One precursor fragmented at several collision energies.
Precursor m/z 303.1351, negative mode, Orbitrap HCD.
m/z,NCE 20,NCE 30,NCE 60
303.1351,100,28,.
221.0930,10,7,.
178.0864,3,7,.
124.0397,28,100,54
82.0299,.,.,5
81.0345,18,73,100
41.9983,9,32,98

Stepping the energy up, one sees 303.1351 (C16H19N2O4-) lose its lead to 81.0345 (C5H5O-).
Selected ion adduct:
[M-H]-
Molecular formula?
C16H20N2O4
Identify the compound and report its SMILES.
Cc1occc1C(=O)NCCCCNC(=O)c1ccoc1C
